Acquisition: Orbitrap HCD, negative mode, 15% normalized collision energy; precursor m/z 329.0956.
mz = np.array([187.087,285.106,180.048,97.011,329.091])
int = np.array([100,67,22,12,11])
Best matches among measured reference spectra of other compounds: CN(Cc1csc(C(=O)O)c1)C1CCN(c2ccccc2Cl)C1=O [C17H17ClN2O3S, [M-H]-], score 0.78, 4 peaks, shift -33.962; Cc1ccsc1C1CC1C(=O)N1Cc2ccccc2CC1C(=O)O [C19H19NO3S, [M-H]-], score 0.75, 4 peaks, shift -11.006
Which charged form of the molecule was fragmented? [M-H]-
Neutral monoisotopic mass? 330.1038
Give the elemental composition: C17H18N2O3S
Characteristic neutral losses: CO2 (carbon dioxide) to 285.106
Which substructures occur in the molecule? carboxylic acid; lactam; tertiary amine; benzene ring; thiophene
Please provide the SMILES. c1ccc(N2CCC(N(C)Cc3ccsc3C(=O)O)C2=O)cc1
